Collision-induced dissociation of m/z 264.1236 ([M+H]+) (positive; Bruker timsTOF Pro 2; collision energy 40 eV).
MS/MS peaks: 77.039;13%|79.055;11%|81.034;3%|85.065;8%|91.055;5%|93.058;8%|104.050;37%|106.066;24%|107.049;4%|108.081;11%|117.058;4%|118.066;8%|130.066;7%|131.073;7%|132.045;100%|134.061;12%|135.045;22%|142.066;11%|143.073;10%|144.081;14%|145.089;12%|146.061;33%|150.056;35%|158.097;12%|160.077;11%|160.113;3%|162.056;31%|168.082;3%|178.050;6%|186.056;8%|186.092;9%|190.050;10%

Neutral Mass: 263.1158
Fragments: 150.056 C8H8NO2+; 132.045 C8H6NO+; 104.050 C7H6N+
Diagnostic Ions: 77.039 = phenyl
Formula: C14H17NO4
Name: 5-(3-methoxycyclobutaneamido)-2-methylbenzoic acid
Smiles: COC1CC(C(=O)Nc2ccc(C)c(C(=O)O)c2)C1
